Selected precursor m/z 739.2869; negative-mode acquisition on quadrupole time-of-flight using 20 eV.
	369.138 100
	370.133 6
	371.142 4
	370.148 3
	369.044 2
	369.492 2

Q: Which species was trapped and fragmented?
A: [2M-H]-
Q: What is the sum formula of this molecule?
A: C19H22N4O2S
Q: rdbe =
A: 11
